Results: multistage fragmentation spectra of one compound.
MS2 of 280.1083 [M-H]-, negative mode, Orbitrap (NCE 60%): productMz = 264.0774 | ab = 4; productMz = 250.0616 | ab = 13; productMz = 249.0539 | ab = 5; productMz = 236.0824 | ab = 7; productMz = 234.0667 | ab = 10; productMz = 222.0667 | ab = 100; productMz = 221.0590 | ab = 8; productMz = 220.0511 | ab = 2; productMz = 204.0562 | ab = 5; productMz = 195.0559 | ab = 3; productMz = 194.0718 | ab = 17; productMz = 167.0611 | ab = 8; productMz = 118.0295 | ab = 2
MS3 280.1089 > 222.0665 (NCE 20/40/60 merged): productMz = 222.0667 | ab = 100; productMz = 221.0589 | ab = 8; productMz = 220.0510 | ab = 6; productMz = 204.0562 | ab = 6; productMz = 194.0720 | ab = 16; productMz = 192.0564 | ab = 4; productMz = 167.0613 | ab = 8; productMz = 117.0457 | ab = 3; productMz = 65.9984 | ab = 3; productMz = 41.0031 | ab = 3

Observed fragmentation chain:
C16H14N3O2- -(C3H6O)-> C13H8N3O-
FORMULA	C16H15N3O2
SMILES	c12cc(OC)c(OC)cc1ncnc2Nc1ccccc1
